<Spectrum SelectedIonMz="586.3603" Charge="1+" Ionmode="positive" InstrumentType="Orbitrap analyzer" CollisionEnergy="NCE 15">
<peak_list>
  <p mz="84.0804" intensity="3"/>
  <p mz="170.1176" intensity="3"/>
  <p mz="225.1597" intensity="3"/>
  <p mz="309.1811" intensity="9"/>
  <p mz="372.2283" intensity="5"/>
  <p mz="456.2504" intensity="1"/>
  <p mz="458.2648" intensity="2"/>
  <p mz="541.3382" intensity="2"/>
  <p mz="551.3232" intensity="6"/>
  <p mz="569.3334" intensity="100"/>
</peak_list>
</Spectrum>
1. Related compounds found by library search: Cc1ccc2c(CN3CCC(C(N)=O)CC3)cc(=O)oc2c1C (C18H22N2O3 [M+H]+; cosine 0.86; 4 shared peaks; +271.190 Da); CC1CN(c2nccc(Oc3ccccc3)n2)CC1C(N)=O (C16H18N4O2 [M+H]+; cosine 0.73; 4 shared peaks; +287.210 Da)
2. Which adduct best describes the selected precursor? [M+NH4]+
3. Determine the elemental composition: C31H44N4O6
4. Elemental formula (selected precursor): C31H48N5O6+
5. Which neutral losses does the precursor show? H3N (ammonia from the adduct) to 569.3334
6. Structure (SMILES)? CC(C)CC1NC(=O)C(Cc2ccccc2)NC(=O)C(CCCCCC(=O)C2CO2)NC(=O)C2CCCCN2C1=O
